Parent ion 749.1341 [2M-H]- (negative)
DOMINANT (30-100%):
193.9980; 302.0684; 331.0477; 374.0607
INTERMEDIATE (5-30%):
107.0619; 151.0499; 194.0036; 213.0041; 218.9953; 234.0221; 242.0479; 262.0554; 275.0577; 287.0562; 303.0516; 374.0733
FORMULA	C14H13ClF3N5O2
GROUPS	carboxylic acid; tertiary amine; benzene ring; pyrrolidine; trifluoromethyl; aryl chloride
SMILES	O=C(O)C1CCCN1Cc1nnnn1-c1ccc(Cl)cc1C(F)(F)F
INSTRUMENT	Bruker timsTOF Pro 2
COLLISION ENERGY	40 eV
CCS	240.1
